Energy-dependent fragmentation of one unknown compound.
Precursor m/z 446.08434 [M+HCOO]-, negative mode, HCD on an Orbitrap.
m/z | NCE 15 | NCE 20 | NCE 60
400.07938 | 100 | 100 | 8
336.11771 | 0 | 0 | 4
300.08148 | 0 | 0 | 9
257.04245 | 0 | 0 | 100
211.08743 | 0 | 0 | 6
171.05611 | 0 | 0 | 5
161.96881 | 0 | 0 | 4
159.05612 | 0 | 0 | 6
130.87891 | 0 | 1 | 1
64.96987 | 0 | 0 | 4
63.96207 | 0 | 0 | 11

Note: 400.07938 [C19H18N3O3S2-] is the top peak at low CE, replaced by 257.04245 [C10H13N2O2S2-] once the energy is high.
- Assigned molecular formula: C19H19N3O3S2
- Inferred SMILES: O=C(c1ccc2cc[nH]c2c1)N1CC2CC1CC2NS(=O)(=O)c1cccs1
